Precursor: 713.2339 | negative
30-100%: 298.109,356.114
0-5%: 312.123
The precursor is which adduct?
[2M-H]-
Best-fit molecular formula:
C19H19NO6
Equivalents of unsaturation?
11
2D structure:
O=C(O)COc1ccc(CCNC(=O)c2cccc3c2OCCO3)cc1
Identified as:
2-(4-{2-[(2,3-dihydro-1,4-benzodioxin-5-yl)formamido]ethyl}phenoxy)acetic acid
Instrument:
Bruker timsTOF Pro 2
CE:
stepped 20/40/60 eV
CCS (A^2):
257.4
